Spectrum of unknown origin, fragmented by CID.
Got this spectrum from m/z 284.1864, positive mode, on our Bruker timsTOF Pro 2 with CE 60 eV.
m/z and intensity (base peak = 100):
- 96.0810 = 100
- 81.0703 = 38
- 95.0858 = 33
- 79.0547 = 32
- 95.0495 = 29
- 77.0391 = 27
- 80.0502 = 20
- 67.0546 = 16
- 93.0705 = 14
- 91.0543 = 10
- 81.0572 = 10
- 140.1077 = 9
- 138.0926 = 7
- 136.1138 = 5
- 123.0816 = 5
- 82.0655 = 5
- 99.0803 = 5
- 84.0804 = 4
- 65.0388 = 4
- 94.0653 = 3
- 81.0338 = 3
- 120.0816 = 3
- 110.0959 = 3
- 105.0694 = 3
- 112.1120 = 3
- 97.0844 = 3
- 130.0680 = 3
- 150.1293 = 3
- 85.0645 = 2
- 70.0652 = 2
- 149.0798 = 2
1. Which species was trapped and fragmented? [M+H]+
2. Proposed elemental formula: C15H25NO4
3. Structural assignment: C(=O)(N1CCCC(CCC(=O)O)C1)C1(COC)CCC1
